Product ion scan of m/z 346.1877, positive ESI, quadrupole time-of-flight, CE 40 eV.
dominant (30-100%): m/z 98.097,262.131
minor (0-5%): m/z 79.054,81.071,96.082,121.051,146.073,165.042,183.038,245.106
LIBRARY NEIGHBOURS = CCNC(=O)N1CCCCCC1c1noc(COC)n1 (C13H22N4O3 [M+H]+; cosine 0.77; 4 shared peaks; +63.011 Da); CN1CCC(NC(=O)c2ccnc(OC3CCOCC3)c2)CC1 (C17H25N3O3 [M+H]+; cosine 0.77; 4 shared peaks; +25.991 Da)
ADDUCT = [M+H]+
NEUTRAL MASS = 345.1801
CANDIDATE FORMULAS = C17H23N5O3 (+1.0 ppm), C12H26F3N5OS (-1.7 ppm), C13H27F3N3O2P (+3.3 ppm); 36 CHNOPSFCl formulas within 10 ppm
FORMULA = C17H23N5O3
NAME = 4-{[1-(2,2-dimethylpropanoyl)piperidin-4-yl]methyl}-3-(pyrazin-2-yl)-4,5-dihydro-1,2,4-oxadiazol-5-one
SMILES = CC(C)(C)C(=O)N1CCC(Cn2c(-c3cnccn3)noc2=O)CC1
